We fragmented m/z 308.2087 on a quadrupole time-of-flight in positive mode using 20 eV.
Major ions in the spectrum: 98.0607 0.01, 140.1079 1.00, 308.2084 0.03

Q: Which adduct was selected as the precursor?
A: [M+H]+
Q: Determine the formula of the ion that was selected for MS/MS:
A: C15H26N5O2+
Q: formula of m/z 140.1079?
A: C8H14NO+
Q: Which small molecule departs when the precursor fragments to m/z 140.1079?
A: C7H12N4O
Q: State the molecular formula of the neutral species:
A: C15H25N5O2
Q: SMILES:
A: C1CC(Cn2nnnc2CN2CCOCC2C2CC2)CCO1
